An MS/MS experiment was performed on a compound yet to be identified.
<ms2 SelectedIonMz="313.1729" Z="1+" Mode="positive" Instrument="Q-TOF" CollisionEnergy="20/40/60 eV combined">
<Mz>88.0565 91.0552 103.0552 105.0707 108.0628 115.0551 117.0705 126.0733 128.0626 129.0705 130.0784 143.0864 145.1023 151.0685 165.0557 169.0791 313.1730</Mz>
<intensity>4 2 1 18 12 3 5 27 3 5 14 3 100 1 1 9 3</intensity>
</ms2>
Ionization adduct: [M+H]+
Neutral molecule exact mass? 312.1649
Fragment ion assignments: 169.0791 C5H11F2N2O2+, 126.0733 C4H10F2NO+, 108.0628 C4H8F2N+, 88.0565 C4H7FN+
Q: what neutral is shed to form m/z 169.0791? C11H12
Provide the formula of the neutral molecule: C16H22F2N2O2
Unsaturation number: 6
Identify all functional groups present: alcohol; urea; benzene ring
SMILES: Cc1ccc2c(c1)C(NC(=O)N(CCO)CC(F)F)CCC2
